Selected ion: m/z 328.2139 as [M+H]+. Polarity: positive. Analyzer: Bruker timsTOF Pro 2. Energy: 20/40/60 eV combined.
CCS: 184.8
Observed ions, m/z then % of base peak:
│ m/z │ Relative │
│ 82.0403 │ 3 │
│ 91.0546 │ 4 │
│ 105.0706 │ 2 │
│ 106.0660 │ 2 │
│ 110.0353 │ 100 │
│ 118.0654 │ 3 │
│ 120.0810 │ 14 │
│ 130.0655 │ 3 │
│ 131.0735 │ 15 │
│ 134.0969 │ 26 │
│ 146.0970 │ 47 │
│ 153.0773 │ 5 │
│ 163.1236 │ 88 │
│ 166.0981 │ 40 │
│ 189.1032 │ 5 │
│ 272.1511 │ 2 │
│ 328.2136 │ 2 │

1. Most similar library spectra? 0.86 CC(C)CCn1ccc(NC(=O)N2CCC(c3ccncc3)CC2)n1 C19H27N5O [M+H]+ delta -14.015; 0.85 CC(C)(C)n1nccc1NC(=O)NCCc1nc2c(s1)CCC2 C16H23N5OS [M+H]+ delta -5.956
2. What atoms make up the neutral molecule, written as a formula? C18H25N5O
3. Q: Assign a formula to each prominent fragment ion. 163.1236 C10H15N2+; 146.0970 C10H12N+; 110.0353 C4H4N3O+
4. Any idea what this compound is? N-(1-tert-butyl-1H-pyrazol-4-yl)-1-methyl-2,3,4,5-tetrahydro-1H-1,4-benzodiazepine-4-carboxamide
5. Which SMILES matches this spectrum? CN1CCN(C(=O)Nc2cnn(C(C)(C)C)c2)Cc2ccccc21
